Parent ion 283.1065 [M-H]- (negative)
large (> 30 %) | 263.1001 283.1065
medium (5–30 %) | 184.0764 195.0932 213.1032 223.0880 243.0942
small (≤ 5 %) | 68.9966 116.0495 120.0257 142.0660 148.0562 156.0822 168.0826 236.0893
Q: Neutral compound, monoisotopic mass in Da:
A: 284.1136
Q: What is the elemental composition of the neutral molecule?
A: C14H15F3N2O
Q: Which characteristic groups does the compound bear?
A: amide; benzene ring; indole; trifluoromethyl
Q: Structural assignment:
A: c12ccccc1[nH]cc2CCCC(=O)NCC(F)(F)F
Q: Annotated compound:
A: 4-(1H-indol-3-yl)-N-(2,2,2-trifluoroethyl)butanamide
Q: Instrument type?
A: Bruker timsTOF Pro 2
Q: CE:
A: 20 eV
Q: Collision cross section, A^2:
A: 154.9
